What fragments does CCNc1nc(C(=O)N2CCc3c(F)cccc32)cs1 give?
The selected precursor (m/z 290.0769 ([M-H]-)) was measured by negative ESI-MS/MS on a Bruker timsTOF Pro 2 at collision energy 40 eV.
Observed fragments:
Intense: 134.042, 136.057 [C8H7FN-], 261.038. Moderate: 65.015, 116.051 [C8H6N-], 159.035, 160.057, 220.024, 226.052. Faint: 158.042, 159.054, 226.047.
